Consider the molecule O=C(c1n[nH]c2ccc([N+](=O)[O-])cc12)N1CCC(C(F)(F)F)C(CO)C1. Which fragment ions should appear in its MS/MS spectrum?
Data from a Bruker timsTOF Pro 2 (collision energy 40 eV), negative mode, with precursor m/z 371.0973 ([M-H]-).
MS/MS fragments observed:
132.0327 <5> = C7H4N2O-
162.0312 <32> = C7H4N3O2-
208.0164 <2>
281.0689 <4>
301.0755 <14>
321.0818 <12>
331.0859 <3> = C15H12FN4O4-
333.0812 <10>
341.0904 <4> = C14H12F3N4O3-
351.0922 <48> = C15H13F2N4O4-
353.0871 <2> = C15H12F3N4O3-
371.0981 <100> = C15H14F3N4O4-
